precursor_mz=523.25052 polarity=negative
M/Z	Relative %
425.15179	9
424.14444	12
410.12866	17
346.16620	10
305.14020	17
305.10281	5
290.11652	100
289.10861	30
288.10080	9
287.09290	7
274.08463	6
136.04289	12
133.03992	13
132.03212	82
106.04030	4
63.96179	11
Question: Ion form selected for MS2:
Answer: [M-H]-
Question: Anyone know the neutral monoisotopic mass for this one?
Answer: 524.2570
Question: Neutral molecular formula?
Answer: C27H36N6O3S
Question: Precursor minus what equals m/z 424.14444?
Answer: C6H13N
Question: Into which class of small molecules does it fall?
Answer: Benzenesulfonamides
Question: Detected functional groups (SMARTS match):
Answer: tertiary amine; aniline nitrogen; sulfonamide; benzene ring; pyrrolidine; pyrimidine
Question: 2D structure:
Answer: C(COc1ccc(Nc2ncc(C)c(Nc3cccc(S(=O)(=O)NC(C)(C)C)c3)n2)cc1)N1CCCC1
Question: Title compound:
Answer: Fedratinib
Question: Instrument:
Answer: Orbitrap ID-X
Question: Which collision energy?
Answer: NCE 60%
